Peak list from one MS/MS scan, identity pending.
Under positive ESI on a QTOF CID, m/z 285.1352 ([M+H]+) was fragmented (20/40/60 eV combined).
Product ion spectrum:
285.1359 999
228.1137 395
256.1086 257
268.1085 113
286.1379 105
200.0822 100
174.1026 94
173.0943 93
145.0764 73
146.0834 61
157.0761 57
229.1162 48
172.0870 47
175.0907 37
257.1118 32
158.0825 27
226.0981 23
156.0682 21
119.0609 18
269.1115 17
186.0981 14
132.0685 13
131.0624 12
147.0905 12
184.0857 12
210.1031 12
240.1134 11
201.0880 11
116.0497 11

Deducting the [M+H]+ adduct from the precursor gives 285.1352 - 1.0073 = 284.1279 Da.
We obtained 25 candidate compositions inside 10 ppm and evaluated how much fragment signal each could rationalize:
C7H18ClFN8O +1.1 ppm, 67%
C12H17FN4O3 -1.9 ppm, 68%
C15H16N4O2 +2.1 ppm, 81%
C10H17ClN8 +5.1 ppm, 73%
C15H16N4O2 explains m/z 210.1031 as C13H12N3+, a fragment for which C10H17ClN8 has no subformula.
Looks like C15H16N4O2 is the answer: fragments fit, +2.1 ppm, RDBE 10.
Identify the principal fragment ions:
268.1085 C15H14N3O2+, loss of ammonia (H3N)
256.1086 C14H14N3O2+, loss of CH3N
228.1137 C13H14N3O+, loss of C2H3NO
200.0822 C11H10N3O+, loss of C4H7NO
174.1026 C10H12N3+, loss of C5H5NO2
For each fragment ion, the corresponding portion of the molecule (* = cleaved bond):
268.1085 *CC(CC(*)=O)C(=O)Nc1cccc(-c2nccn2C)c1
256.1086 *C(=O)CC(*)C(=O)Nc1cccc(-c2nccn2C)c1
200.0822 *C(=O)Nc1cccc(-c2nccn2C)c1
174.1026 *Nc1cccc(-c2nccn2C)c1
Verdict: N-[3-(1-methyl-1H-imidazol-2-yl)phenyl]-5-oxopyrrolidine-3-carboxamide, formula C15H16N4O2, SMILES C1(=O)CC(C(=O)Nc2cccc(-c3nccn3C)c2)CN1.
